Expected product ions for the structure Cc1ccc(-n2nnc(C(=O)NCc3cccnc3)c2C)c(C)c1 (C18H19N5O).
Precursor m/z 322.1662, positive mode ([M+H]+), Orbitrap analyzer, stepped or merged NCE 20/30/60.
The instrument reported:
92.0493 (220)
93.0571 (359)
135.0551 (236)
145.0884 (136)
158.0963 (213)
160.1121 (247)
186.0913 (265)
322.1664 (999)
